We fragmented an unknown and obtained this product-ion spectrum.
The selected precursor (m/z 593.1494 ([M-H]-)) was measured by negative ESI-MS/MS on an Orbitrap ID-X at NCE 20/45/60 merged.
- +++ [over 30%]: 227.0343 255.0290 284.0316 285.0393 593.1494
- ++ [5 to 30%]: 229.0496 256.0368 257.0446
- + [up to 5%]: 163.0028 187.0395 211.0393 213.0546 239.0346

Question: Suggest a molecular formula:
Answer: C27H30O15
Question: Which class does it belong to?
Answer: Flavonoid glycosides
Question: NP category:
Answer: Shikimates and Phenylpropanoids > Flavonoids > Flavonols
Question: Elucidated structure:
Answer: CC1OC(OCC2OC(Oc3c(-c4ccc(O)cc4)oc4cc(O)cc(O)c4c3=O)C(O)C(O)C2O)C(O)C(O)C1O
Question: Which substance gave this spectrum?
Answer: Nicotiflorin
